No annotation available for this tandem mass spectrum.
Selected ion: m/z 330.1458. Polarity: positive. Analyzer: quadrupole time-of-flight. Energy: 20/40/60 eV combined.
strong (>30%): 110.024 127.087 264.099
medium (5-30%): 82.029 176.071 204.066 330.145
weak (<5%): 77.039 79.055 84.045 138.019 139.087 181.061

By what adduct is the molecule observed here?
[M+H]+
Theoretical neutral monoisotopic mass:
329.1376
Calculated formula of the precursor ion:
C17H20N3O4+
For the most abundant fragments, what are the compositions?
264.099 C12H14N3O4+, 176.071 C10H10NO2+, 127.087 C6H11N2O+, 110.024 C5H4NO2+, 82.029 C4H4NO+
From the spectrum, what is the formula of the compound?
C17H19N3O4
Degree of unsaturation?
10
Please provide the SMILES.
c1(CN(C)C(=O)CN2C(=O)C3C4C=CC(C4)C3C2=O)cc(C)on1
